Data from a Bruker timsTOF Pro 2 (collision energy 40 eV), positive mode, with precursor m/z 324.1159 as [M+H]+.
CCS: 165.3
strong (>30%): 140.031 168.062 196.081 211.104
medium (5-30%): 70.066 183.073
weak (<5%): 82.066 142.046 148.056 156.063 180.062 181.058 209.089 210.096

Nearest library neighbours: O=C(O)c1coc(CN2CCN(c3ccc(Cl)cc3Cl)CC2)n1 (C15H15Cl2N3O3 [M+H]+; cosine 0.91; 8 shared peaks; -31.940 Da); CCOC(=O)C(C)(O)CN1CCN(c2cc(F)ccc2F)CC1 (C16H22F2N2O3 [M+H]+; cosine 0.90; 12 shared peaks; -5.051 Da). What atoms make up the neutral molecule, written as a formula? C15H15F2N3O3. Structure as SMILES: Fc1ccc(F)c(N2CCN(Cc3nc(C(=O)O)co3)CC2)c1. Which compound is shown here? 2-{[4-(2,5-difluorophenyl)piperazin-1-yl]methyl}-1,3-oxazole-4-carboxylic acid.
